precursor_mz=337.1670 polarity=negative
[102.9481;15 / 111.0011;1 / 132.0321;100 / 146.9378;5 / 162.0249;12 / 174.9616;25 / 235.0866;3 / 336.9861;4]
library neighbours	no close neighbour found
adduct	[M-H]-
neutral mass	338.1743
candidate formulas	C19H22N4O2 (0.0 ppm), C11H23F5N4O2 (+0.5 ppm), C11H26N6O4S (+1.9 ppm), C17H27N2O3P (-4.9 ppm); 20 CHNOPSFCl formulas within 5 ppm
formula	C19H22N4O2
precursor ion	C19H21N4O2-
instrument	Orbitrap ID-X
collision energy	NCE 45%
